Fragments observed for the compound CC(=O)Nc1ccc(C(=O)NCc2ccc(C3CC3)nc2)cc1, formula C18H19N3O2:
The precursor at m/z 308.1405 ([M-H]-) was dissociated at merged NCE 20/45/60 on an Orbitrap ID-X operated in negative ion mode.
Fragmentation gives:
# Ion m/z|abundance
41.998|0.104
92.050|0.327
133.053|0.054
134.048|0.045
134.061|0.220
135.056|0.054
177.066|0.030
266.129|0.093
308.140|1.000
